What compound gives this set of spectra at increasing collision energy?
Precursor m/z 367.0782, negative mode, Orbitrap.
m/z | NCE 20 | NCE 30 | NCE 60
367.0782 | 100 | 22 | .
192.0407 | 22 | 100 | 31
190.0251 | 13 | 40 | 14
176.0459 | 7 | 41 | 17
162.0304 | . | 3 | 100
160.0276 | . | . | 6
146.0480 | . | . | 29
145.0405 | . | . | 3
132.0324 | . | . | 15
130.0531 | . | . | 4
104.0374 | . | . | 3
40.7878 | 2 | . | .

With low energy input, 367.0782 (C16H11N6O5-) is the prominent product ion; with high energy input, 162.0304 (C7H4N3O2-) is.
Question: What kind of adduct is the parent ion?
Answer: [M-H]-
Question: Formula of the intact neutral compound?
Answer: C16H12N6O5
Question: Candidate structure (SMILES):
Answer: O=[N+]([O-])c1ccc2nc(COCc3nc4ccc([N+](=O)[O-])cc4[nH]3)[nH]c2c1
